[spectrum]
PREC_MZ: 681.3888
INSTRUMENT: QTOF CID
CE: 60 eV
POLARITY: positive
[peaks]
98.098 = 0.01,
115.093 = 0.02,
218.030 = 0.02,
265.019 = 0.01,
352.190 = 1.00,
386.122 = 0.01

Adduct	[2M+Na]+
Neutral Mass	329.1991
Formula	C20H27NO3
Smiles	C1(Oc2ccc(C(=O)N3CCCC3C3CC3)cc2OC)CCCC1
